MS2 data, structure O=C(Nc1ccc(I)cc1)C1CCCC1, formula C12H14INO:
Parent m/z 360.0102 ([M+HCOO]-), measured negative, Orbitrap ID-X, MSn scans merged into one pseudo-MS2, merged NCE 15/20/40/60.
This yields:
(44.9976, 96); (126.9049, 999) <I->; (314.0048, 388) <C12H13INO->
